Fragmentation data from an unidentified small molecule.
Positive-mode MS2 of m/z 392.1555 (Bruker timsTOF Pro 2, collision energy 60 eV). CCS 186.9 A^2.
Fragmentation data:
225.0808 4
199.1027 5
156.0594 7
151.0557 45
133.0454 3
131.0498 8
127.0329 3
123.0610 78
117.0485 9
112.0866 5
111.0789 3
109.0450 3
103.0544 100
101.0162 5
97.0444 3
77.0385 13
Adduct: [M+H]+
Formula: C18H22FN5O2S
Smiles: s1nc(CC)nc1N1CCN(C(=O)NC2CCOc3c(F)cccc32)CC1
Name: 4-(3-ethyl-1,2,4-thiadiazol-5-yl)-N-[(4S)-8-fluoro-3,4-dihydro-2H-1-benzopyran-4-yl]piperazine-1-carboxamide
